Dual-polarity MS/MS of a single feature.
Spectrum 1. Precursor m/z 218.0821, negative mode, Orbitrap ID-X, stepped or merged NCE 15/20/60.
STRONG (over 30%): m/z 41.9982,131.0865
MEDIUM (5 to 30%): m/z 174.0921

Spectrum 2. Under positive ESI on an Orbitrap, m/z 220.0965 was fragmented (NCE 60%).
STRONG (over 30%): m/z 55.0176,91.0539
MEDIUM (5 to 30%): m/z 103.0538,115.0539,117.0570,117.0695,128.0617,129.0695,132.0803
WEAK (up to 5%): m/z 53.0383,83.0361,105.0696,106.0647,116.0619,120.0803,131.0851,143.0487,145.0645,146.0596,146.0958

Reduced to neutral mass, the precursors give 219.0894 from 218.0821 as [M-H]-; 219.0892 from 220.0965 as [M+H]+.
Formula: C12H13NO3. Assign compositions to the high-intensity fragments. from the [M-H]- precursor, 174.0921 C11H12NO-; 131.0865 C10H11-; 41.9982 CNO-. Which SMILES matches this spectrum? O=C1CCC(C(=O)O)(c2ccccc2)CN1.
